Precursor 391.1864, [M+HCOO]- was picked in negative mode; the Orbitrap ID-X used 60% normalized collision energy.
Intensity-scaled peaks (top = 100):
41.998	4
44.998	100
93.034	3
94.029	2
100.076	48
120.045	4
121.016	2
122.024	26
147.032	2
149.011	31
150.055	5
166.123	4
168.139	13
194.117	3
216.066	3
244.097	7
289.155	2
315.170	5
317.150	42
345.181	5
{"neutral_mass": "346.1893", "precursor_ion": "C20H27N2O6-", "fragments": "317.150 C17H21N2O4-; 168.139 C10H18NO-; 149.011 C7H3NO3-; 122.024 C6H4NO2-; 100.076 C5H10NO-", "diagnostic_ions": "41.998 = cyanate", "formula": "C19H26N2O4", "rdbe": "8", "groups": "amide, benzene ring, piperidine", "smiles": "CC(C)(C)C(=O)N1CCC(C(=O)Nc2ccc3c(c2)OCCO3)CC1", "name": "N-(2,3-dihydro-1,4-benzodioxin-6-yl)-1-(2,2-dimethylpropanoyl)piperidine-4-carboxamide"}
